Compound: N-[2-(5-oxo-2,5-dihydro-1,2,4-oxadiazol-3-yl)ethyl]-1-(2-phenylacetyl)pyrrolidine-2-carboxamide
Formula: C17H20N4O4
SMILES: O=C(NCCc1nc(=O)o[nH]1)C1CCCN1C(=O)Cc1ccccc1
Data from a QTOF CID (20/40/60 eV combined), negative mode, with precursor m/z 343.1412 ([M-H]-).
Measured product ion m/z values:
225.1001 <100> <C9H13N4O3->
343.1411 <30> <C17H19N4O4->
181.1094 <8> <C8H13N4O->
128.0466 <5> <C4H6N3O2->
CCS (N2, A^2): 192.0
